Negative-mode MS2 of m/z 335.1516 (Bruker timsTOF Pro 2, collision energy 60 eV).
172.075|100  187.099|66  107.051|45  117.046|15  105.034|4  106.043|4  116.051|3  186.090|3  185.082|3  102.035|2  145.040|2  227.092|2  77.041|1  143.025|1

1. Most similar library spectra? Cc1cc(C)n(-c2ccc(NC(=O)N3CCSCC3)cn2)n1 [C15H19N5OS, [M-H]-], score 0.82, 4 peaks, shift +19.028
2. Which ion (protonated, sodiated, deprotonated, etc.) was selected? [M-H]-
3. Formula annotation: C19H20N4O2
4. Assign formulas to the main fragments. 187.099 C10H11N4-; 107.051 C7H7O-; 105.034 C7H5O-
5. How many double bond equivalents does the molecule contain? 12
6. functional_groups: amide, benzene ring
7. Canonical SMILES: CCc1n[nH]c(-c2ccccc2NC(=O)COc2ccc(C)cc2)n1
8. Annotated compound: N-[2-(3-ethyl-1H-1,2,4-triazol-5-yl)phenyl]-2-(4-methylphenoxy)acetamide
